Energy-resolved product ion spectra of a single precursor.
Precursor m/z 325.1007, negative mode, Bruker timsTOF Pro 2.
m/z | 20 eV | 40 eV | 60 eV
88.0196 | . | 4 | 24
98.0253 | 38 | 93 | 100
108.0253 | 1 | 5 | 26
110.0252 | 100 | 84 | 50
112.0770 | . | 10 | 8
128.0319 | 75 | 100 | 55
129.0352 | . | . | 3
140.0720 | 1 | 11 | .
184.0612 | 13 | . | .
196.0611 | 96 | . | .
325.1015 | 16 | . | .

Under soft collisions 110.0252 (C5H4NO2-) leads; under hard collisions 98.0253 (C4H4NO2-) leads.
Precursor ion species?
[M-H]-
Annotate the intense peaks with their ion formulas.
196.0611 C9H10NO4-, 184.0612 C8H10NO4-, 140.0720 C7H10NO2-, 128.0319 C6H4F2N-, 112.0770 C6H10NO-, 110.0252 C5H4NO2-, 108.0253 C6H3FN-, 98.0253 C4H4NO2-
Top-ranked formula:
C15H16F2N2O4
Give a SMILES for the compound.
O=C(O)CCCNC(=O)C1CC(=O)N(c2cc(F)cc(F)c2)C1
Which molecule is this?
4-{[1-(3,5-difluorophenyl)-5-oxopyrrolidin-3-yl]formamido}butanoic acid
